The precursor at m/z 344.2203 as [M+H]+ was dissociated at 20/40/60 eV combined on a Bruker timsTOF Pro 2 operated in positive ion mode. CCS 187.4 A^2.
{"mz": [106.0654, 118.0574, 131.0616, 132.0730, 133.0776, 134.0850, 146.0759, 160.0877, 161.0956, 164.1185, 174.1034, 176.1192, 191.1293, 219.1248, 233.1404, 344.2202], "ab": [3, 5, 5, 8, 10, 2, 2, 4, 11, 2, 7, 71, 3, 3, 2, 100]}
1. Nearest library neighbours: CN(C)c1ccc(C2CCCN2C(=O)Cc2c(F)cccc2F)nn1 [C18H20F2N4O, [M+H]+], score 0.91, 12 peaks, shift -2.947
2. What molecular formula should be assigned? C17H25N7O
3. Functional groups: amide; pyrrolidine
4. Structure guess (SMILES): Cc1c(C(=O)N2CCCC2c2ccc(N(C)C)nn2)nnn1C(C)C
